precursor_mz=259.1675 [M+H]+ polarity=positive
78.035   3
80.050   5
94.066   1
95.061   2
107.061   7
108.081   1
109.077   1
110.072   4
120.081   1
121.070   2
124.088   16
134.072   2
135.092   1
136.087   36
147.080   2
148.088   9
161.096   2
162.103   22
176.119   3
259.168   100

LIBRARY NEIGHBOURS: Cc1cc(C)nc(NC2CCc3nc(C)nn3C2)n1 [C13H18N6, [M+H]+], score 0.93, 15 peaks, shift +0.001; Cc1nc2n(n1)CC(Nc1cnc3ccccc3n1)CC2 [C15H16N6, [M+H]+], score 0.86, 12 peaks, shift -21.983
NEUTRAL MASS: 258.1593
CANDIDATE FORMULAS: C15H21F3 (+2.7 ppm), C13H18N6 (+3.6 ppm), C17H22O2 (-6.8 ppm), C12H22N2O4 (+8.8 ppm), C10H22N6S (-9.5 ppm); 9 CHNOPSFCl formulas within 10 ppm
FORMULA: C13H18N6
PRECURSOR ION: C13H19N6+
GROUPS: pyrimidine
SMILES: Cc1cnc(NC2CCc3nnc(C)n3C2)nc1C
INSTRUMENT: Bruker timsTOF Pro 2
COLLISION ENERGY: stepped 20/40/60 eV
CCS: 164.4
